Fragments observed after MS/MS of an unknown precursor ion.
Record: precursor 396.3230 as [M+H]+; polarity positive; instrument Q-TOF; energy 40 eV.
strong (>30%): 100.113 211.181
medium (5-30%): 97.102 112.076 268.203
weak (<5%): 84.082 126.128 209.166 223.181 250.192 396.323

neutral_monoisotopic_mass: 395.3148. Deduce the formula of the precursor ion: C22H42N3O3+. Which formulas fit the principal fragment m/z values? 268.203 C14H26N3O2+, 211.181 C12H23N2O+, 100.113 C6H14N+. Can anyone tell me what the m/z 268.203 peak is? C14H26N3O2+. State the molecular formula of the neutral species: C22H41N3O3. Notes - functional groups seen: amide; methoxy; secondary amine; piperidine. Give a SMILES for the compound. C1CN(C(=O)CNC(CCOC)C(C)(C)C)CCC1C(=O)N1CCCCCC1. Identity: 1-[4-(azepane-1-carbonyl)piperidin-1-yl]-2-[(1-methoxy-4,4-dimethylpentan-3-yl)amino]ethan-1-one.
